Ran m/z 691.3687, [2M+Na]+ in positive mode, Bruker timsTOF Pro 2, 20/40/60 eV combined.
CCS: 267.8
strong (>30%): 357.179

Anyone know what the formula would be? C18H26N2O4. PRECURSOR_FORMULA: C36H52N4NaO8+. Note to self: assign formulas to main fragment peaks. 357.179 C18H26N2NaO4+.
